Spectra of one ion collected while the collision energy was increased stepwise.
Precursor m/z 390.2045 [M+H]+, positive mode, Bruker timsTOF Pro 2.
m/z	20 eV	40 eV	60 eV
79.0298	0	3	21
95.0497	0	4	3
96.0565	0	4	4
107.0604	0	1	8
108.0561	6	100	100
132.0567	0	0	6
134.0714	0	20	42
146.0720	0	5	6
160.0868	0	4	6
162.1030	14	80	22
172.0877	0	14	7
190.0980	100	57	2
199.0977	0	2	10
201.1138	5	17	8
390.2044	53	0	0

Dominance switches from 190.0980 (C10H12N3O+) to 108.0561 (C5H6N3+) across the collision energy range.
Best-fit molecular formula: C21H23N7O. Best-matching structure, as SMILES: O=C(Nc1ccc(-c2nc(C3CC3)n[nH]2)cc1)C1CCN(c2cnccn2)CC1.
